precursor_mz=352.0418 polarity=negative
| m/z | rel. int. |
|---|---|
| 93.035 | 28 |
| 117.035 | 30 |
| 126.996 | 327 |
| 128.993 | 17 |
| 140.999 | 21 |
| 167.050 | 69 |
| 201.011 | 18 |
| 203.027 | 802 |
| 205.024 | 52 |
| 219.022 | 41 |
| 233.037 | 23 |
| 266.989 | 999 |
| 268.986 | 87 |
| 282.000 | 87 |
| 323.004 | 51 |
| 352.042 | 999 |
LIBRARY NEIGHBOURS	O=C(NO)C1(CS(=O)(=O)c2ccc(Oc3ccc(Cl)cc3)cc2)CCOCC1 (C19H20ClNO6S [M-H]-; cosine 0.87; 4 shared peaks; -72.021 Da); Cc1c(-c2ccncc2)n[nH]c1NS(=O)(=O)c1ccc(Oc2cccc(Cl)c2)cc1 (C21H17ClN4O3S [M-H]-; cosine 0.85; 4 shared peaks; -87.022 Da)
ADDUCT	[M-H]-
FORMULA	C16H16ClNO4S
SMILES	O=S(=O)(NC1(CO)CC1)c1ccc(Oc2ccccc2)c(Cl)c1
NAME	3-chloro-N-[1-(hydroxymethyl)cyclopropyl]-4-phenoxybenzene-1-sulfonamide
INSTRUMENT	Bruker timsTOF Pro 2
COLLISION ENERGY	stepped 20/40/60 eV
CCS	181.5
